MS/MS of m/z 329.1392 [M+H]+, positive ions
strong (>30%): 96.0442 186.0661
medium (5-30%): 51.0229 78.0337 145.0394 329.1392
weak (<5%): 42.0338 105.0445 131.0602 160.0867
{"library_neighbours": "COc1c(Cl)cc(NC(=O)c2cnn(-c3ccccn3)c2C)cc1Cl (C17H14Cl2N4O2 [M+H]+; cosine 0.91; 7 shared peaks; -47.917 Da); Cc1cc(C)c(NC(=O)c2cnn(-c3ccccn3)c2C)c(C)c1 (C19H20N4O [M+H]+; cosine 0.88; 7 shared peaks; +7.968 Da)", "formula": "C20H16N4O", "fragments": "186.0661 C10H8N3O+; 78.0337 C5H4N+", "rdbe": "15", "groups": "amide, benzene ring, pyridine, pyrazole", "smiles": "Cc1c(C(=O)Nc2ccc3ccccc3c2)cnn1-c1ccccn1", "instrument": "Orbitrap ID-X, MSn scans merged into one pseudo-MS2", "collision_energy": "NCE 20/30/40/60 merged"}
